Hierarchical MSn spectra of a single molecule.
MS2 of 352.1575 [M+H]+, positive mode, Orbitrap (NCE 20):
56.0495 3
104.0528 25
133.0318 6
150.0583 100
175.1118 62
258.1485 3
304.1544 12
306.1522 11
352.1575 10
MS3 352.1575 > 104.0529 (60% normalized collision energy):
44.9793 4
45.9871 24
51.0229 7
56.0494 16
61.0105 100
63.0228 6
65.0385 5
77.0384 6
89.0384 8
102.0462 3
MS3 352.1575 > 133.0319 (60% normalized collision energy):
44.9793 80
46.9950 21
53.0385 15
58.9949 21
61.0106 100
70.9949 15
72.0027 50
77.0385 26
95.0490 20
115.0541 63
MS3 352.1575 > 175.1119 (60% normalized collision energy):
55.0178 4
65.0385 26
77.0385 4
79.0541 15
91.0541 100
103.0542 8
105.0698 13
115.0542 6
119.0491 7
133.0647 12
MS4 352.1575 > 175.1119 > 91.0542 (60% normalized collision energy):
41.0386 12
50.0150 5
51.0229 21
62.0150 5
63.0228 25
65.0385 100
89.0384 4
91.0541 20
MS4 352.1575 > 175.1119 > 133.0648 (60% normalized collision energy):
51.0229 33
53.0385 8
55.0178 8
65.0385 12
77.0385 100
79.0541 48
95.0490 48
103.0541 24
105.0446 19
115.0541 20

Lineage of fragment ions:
C18H26NO4S+ -(C14H16O4)-> C4H10NS+
C18H26NO4S+ -(C13H17NO2)-> C5H9O2S+
C18H26NO4S+ -(C6H11NO3S)-> C12H15O+ -(C5H8O)-> C7H7+
C18H26NO4S+ -(C6H11NO3S)-> C12H15O+ -(C3H6)-> C9H9O+
Which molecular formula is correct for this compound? C18H25NO4S
To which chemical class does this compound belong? Organic acids and derivatives > Carboxylic acids and derivatives
Proposed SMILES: C1(C)(C)CCc2cc(CC(=O)NC(CCSC)C(=O)O)ccc2O1
